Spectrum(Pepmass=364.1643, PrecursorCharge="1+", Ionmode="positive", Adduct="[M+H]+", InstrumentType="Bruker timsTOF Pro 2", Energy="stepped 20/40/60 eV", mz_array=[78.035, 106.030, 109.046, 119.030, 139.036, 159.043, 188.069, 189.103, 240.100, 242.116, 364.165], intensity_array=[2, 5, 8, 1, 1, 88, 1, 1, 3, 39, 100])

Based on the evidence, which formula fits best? C19H20F3N3O. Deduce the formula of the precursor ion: C19H21F3N3O+. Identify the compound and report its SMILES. O=C(NC1CCN(Cc2cccc(C(F)(F)F)c2)CC1)c1cccnc1.
